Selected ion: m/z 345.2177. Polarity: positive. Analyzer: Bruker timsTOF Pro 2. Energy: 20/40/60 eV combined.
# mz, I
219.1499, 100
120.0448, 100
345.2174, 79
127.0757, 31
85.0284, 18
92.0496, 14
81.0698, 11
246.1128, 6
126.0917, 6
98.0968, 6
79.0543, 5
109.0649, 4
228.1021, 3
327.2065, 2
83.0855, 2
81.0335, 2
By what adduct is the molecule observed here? [M+H]+
Enter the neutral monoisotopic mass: 344.2100
Note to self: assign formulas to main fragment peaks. 219.1499 C13H19N2O+, 127.0757 C7H11O2+, 120.0448 C7H6NO+, 92.0496 C6H6N+, 85.0284 C4H5O2+
Lost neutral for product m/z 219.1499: C7H10O2
Formula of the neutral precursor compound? C20H28N2O3
Determine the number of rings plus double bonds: 8
Substructure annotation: amide, benzene ring
Any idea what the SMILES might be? O=C(CCC1CCCO1)Nc1ccc(C(=O)N2CCCCCC2)cc1
Name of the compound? N-[4-(azepane-1-carbonyl)phenyl]-3-(oxolan-2-yl)propanamide
